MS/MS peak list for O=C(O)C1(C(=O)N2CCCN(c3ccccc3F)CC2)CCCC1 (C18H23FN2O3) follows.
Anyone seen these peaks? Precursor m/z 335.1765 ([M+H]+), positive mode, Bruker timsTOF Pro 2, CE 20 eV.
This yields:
high, > 30 %: m/z 195.131 [C11H16FN2+] 273.177 [C17H22FN2+]
mid, 5–30 %: m/z 291.188 [C17H24FN2O+] 335.178 [C18H24FN2O3+]
low, ≤ 5 %: m/z 317.167 [C18H22FN2O2+]
